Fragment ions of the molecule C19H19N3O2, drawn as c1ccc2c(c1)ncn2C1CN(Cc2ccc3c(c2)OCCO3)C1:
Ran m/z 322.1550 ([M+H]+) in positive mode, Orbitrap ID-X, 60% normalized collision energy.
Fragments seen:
```
91.0539; I=3 <C7H7+>
93.0695; I=4 <C7H9+>
95.0488; I=2 <C6H7O+>
105.0331; I=2 <C7H5O+>
121.0645; I=8 <C8H9O+>
123.0437; I=6 <C7H7O2+>
131.0488; I=2 <C9H7O+>
149.0593; I=100 <C9H9O2+>
```
